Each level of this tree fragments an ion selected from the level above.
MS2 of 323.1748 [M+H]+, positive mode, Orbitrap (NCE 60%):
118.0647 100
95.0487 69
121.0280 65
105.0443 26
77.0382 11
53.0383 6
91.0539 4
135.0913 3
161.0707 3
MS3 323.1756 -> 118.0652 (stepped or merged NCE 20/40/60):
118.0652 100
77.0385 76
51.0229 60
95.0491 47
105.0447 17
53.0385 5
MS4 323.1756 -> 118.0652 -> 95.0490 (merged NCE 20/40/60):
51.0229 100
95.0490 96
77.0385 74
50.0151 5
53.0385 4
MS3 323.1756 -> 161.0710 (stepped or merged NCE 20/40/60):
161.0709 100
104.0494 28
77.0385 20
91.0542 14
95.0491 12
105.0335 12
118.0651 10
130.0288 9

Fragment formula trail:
C20H23N2O2+ -(C12H15NO2)-> C8H8N+
C20H23N2O2+ -(C11H14O)-> C9H9N2O+
formula: C20H22N2O2
smiles: CC(=NNC(=O)c1ccc(OC2CCCC2)cc1)c1ccccc1
